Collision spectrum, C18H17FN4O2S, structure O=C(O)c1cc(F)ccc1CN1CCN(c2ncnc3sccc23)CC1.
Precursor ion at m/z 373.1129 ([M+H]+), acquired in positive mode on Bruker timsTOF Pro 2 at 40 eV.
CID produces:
97.044=2% "C6H6F+"
135.001=4% "C6H3N2S+"
152.028=6% "C6H6N3S+"
153.035=36% "C8H6FO2+"
178.044=100% "C8H8N3S+"
180.039=5%
204.060=28%
221.085=9% "C10H13N4S+"
